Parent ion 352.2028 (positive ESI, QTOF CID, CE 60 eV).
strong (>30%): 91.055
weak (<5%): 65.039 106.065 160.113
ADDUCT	[M+H]+
NEUTRAL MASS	351.1947
PRECURSOR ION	C21H26N3O2+
FRAGMENTS	91.055 C7H7+
DIAGNOSTIC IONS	91.055 = benzyl/tropylium
FORMULA	C21H25N3O2
RDBE	11
GROUPS	amide, tertiary amine, benzene ring, pyrrolidine
SMILES	CC(=O)Nc1cccc(CNC(=O)C2CCCN2Cc2ccccc2)c1
